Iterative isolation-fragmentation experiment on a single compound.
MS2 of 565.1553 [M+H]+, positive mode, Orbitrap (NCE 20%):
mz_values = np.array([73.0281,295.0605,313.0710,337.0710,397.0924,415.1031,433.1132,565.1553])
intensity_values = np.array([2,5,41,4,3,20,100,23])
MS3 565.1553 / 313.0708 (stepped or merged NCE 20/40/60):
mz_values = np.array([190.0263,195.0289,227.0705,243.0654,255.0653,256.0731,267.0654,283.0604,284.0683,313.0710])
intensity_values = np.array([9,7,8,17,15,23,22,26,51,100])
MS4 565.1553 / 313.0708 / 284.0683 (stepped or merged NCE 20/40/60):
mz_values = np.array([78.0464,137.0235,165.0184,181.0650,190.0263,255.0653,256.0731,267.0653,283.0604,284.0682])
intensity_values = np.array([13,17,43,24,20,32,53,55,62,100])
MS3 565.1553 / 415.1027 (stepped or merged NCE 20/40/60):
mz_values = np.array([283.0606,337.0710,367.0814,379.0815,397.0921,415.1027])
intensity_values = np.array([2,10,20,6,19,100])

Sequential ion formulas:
C26H29O14+, minus C9H16O8 gives C17H13O6+, minus CHO gives C16H12O5+
C26H29O14+, minus C5H10O5 gives C21H19O9+
Formula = C26H28O14
Class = Phenylpropanoids and polyketides > Isoflavonoids > Isoflavonoid C-glycosides
Smiles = c1cc(O)ccc1-c1coc2c(C3OC(CO)C(O)C(OC4OCC(O)C(O)C4O)C3O)c(O)cc(O)c2c1=O
